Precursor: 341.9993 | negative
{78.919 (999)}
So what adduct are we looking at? [M-H]-
Monoisotopic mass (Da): 343.0055
Empirical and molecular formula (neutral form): C13H14BrNO5
Assign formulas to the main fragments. 78.919 Br-
Product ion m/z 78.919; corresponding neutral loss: C13H13NO5
Calc. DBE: 7
Elucidated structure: Cc1c(NC(=O)C2COCCO2)cc(Br)cc1C(=O)O
Which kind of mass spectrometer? Bruker timsTOF Pro 2
Which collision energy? 40 eV
Collision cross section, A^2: 177.1
